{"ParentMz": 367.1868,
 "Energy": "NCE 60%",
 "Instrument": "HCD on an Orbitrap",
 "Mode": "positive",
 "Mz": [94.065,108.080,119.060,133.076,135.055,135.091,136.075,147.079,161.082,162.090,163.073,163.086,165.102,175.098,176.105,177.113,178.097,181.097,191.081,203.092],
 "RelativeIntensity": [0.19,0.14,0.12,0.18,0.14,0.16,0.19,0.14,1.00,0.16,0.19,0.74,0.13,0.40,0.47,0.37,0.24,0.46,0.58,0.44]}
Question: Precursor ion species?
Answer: [M+H]+
Question: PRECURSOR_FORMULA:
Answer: C19H23N6O2+
Question: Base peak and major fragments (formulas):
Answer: 203.092 C10H11N4O+, 191.081 C10H11N2O2+, 178.097 C9H12N3O+, 177.113 C9H13N4+, 176.105 C9H12N4+, 175.098 C9H11N4+, 163.086 C9H11N2O+, 161.082 C8H9N4+
Question: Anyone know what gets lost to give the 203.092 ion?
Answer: C9H12N2O
Question: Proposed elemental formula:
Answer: C19H22N6O2
Question: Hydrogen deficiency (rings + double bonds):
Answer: 12
Question: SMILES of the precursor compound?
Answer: CN(C)c1nc2ccc(NC(=O)c3cncc(N4CCOCC4)c3)cc2[nH]1
